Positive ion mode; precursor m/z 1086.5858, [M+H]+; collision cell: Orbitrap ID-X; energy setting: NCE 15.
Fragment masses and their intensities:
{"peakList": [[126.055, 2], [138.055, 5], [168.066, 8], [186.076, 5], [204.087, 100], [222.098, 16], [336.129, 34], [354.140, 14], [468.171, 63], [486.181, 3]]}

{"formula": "C54H87NO21", "smiles": "CC(=O)NC1C(OC2CCC3(C)C(CCC4(C)C3CC=C3C5CC(C)(C)CCC5(C(=O)OC5OC(CO)C(O)C(O)C5O)CCC34C)C2(C)C)OC(COC2OCC(O)C(O)C2OC2OCC(O)C(O)C2O)C(O)C1O"}
